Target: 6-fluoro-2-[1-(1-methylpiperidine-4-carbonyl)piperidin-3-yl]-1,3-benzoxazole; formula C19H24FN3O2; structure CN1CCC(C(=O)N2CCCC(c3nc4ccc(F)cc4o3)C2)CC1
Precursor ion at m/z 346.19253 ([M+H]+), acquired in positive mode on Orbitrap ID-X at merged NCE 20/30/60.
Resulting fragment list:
- Dominant [above 30% of base peak]: 126.09089 [C7H12NO+]
- Intermediate [5-30%]: 70.06484 [C4H8N+] 93.05698 [C6H7N+] 98.09609 [C6H12N+] 108.08047 [C7H10N+] 346.19230 [C19H25FN3O2+]
- Minor [below 5%]: 55.05404 [C4H7+] 98.05980 [C5H8NO+]
